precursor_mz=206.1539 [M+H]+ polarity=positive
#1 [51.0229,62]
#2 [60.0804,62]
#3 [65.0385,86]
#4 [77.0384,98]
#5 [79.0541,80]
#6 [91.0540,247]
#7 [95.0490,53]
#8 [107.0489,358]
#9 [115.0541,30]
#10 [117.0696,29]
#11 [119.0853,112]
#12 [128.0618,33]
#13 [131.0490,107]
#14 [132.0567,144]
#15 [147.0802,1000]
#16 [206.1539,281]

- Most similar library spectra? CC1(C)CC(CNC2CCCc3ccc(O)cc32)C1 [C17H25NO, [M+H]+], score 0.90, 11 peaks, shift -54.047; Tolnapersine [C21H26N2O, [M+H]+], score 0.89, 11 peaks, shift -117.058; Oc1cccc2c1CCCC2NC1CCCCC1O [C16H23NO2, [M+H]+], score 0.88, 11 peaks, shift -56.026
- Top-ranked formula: C13H19NO
- Major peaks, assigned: 147.0802 C10H11O+; 132.0567 C9H8O+; 119.0853 C9H11+; 107.0489 C7H7O+; 91.0540 C7H7+
- Translate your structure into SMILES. CCCNC1CCc2c(O)cccc2C1
- Instrument: Orbitrap ID-X, MSn scans merged into one pseudo-MS2
- Energy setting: NCE 20/30/40/60 merged
